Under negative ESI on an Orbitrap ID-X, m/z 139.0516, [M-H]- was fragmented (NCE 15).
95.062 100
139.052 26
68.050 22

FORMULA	C6H8N2O2
FRAGMENTS	95.062 C5H7N2-
GROUPS	carboxylic acid; pyrazole
SMILES	Cc1cnn(C)c1C(=O)O
